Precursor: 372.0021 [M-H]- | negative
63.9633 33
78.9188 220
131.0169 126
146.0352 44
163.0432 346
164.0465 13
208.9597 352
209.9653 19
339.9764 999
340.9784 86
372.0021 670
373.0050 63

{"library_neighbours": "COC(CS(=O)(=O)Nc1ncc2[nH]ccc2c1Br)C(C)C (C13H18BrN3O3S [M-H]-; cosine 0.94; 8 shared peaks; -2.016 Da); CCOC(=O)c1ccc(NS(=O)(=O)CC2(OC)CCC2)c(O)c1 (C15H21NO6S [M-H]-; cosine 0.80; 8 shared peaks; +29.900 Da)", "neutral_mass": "373.0096", "formula": "C13H16BrN3O3S", "diagnostic_ions": "78.9188 = bromide", "groups": "methoxy, sulfonamide, pyridine, aryl bromide", "smiles": "COC(CS(=O)(=O)Nc1ncc2[nH]ccc2c1Br)C1CC1", "instrument": "Bruker timsTOF Pro 2", "collision_energy": "20/40/60 eV combined", "ccs": "170.9"}
